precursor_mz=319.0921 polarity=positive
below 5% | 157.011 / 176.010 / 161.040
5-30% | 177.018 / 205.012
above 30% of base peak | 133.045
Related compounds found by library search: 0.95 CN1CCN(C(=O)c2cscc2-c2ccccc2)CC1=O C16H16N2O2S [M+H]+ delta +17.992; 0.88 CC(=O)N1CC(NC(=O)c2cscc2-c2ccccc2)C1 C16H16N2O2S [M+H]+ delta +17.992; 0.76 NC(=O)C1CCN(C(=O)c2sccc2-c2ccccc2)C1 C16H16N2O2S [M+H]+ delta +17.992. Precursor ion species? [M+H]+. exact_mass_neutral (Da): 318.0838. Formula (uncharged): C16H15FN2O2S. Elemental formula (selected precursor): C16H16FN2O2S+. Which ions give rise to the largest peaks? 205.012 C11H6FOS+; 177.018 C10H6FS+. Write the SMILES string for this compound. NC(=O)C1CCN(C(=O)c2sccc2-c2ccc(F)cc2)C1. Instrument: Bruker timsTOF Pro 2. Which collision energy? 60 eV.
